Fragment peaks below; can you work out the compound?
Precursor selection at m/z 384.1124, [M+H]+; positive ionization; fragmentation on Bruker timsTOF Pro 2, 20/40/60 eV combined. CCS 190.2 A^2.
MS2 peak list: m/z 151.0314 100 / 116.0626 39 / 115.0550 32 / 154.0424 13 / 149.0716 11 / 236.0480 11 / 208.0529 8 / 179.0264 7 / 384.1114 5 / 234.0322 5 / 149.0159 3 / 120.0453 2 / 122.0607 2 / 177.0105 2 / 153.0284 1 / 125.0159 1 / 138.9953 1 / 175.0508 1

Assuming [M+H]+, what neutral mass results? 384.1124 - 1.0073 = 383.1051 Da.
formula_candidates=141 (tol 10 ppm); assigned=C20H18ClN3O3; error=+3.8 ppm; rdbe=13
Fragment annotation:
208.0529 C11H11ClNO+, loss of C9H8N2O2
179.0264 C10H8ClO+, loss of C10H11N3O2
154.0424 C8H9ClN+, loss of C12H10N2O3
151.0314 C9H8Cl+, loss of C11H11N3O3
149.0716 C8H9N2O+, loss of C12H10ClNO2
149.0159 C9H6Cl+, loss of C11H13N3O3
116.0626 C9H8+, loss of C11H11ClN3O3
115.0550 C9H7+, loss of C11H12ClN3O3
The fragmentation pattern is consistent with COc1ccccc1-c1noc(C2CC(=O)N(C)C2c2cccc(Cl)c2)n1, formula C20H18ClN3O3.
